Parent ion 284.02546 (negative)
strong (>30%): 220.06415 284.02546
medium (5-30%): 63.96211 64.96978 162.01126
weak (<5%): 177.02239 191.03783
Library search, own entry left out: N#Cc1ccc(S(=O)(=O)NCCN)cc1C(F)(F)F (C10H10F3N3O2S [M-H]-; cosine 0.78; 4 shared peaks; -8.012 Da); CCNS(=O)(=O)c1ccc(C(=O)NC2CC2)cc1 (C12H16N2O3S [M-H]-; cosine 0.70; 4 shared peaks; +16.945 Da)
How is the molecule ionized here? [M-H]-
Which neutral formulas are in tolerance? C8H12FNO7S (+3.1 ppm), C11H12ClN3O2S (-4.0 ppm), C5H11ClF3N3O5 (-4.2 ppm); 24 CHNOPSFCl formulas within 5 ppm
Neutral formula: C11H12ClN3O2S
Major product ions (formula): 64.96978 HO2S-, 63.96211 O2S-
Structure, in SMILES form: NCCNS(=O)(=O)c1ccc(Cl)c2ccncc12
Which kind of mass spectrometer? Orbitrap ID-X, MSn scans merged into one pseudo-MS2
Collision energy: merged NCE 20/30/40/60
